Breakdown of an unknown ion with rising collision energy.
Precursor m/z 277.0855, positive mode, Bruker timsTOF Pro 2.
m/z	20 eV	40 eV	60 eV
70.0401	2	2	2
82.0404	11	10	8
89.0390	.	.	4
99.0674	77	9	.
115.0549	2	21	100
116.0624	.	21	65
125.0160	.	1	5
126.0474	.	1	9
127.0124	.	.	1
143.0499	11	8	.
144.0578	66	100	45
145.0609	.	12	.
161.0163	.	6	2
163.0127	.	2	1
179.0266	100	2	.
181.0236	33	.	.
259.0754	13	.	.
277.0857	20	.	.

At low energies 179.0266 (C10H8ClO+) dominates the spectrum; 115.0549 (C9H7+) does so at high energies.
1. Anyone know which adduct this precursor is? [M+H]+
2. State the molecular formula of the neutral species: C13H13ClN4O
3. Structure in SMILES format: O=C(NCc1nnc[nH]1)C1CC1c1ccc(Cl)cc1
